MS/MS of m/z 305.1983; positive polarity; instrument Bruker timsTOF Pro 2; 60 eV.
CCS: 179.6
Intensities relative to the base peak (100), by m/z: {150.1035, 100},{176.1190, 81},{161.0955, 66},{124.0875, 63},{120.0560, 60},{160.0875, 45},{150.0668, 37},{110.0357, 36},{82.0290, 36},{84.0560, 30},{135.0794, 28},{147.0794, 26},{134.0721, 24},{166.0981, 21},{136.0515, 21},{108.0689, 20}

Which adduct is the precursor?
[M+H]+
Empirical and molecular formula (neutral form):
C16H24N4O2
SMILES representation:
Cc1cnoc1C(=O)Nc1cc(C(C)(C)C)nn1C(C)(C)C
